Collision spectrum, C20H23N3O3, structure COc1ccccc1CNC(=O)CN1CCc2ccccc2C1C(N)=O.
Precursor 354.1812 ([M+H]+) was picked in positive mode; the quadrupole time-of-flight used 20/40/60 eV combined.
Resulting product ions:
       M/Z  Abundance
=====================
   91.0546         27
  121.0654         26
  132.0814         29
  145.0889         10
  146.0965         10
  309.1605        100
  354.1819          9
Ion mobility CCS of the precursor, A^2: 187.8
